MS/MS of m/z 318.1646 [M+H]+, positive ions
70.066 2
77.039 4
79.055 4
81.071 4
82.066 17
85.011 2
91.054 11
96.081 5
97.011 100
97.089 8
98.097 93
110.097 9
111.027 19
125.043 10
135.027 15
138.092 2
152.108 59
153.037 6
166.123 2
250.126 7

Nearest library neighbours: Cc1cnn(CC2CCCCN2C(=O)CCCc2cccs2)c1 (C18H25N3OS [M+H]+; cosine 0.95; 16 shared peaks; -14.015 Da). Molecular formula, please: C17H23N3OS. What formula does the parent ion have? C17H24N3OS+. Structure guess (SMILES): n1(CC2CCCCN2C(=O)CCCc2cccs2)cccn1. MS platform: Bruker timsTOF Pro 2. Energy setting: 60 eV. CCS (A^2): 169.6.
